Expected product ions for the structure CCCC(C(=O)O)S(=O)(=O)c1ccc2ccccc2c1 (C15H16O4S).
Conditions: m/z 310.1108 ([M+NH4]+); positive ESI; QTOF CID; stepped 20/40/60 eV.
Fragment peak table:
[
- 275.074 10.2 C15H15O3S+
- 211.112 7.1
- 191.017 25.6 C10H7O2S+
- 183.117 3.9
- 155.050 66.2
- 145.065 3.1
- 141.071 10.4
- 127.055 100.0 C10H7+
- 126.047 2.0 C10H6+
]
